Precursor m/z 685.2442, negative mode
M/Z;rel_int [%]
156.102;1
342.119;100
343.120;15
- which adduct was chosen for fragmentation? [2M-H]-
- Write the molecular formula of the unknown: C16H22FNO4S
- What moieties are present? carboxylic acid; sulfonamide; benzene ring; aryl fluoride
- Structure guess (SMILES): Cc1cc(F)ccc1CS(=O)(=O)NC1CCCCC1CC(=O)O
- Which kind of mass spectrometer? Bruker timsTOF Pro 2
- Energy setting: 20 eV
- CCS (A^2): 247.8
